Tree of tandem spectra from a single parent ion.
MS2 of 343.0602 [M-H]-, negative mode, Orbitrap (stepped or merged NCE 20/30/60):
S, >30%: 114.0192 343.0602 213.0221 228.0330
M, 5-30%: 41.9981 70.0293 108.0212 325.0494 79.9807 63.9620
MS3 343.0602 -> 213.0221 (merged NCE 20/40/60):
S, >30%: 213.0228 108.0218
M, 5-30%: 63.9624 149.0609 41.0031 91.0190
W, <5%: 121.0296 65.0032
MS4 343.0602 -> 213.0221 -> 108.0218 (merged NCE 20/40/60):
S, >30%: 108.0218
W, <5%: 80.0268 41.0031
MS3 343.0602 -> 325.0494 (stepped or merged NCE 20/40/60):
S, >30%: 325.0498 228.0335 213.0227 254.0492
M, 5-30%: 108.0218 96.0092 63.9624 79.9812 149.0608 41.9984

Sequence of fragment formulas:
C13H15N2O7S- -(C4H6N2O3)-> C9H9O4S- -(C3H5O2S)-> C6H4O2-
C13H15N2O7S- -(H2O)-> C13H13N2O6S-
Candidate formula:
C13H16N2O7S
Assigned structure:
NC(=O)CC(NS(=O)(=O)c1ccc2c(c1)OCCCO2)C(=O)O
Assigned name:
(2S)-3-carbamoyl-2-(3,4-dihydro-2H-1,5-benzodioxepine-7-sulfonamido)propanoic acid
